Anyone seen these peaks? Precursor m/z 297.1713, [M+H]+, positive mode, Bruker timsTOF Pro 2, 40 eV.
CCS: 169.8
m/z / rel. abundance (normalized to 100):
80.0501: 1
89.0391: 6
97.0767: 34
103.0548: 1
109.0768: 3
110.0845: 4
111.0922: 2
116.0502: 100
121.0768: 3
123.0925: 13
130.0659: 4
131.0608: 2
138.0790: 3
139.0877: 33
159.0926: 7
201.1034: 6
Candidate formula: C17H20N4O. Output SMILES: Cc1n[nH]c(C)c1C1COCCN1Cc1cccc(C#N)c1.
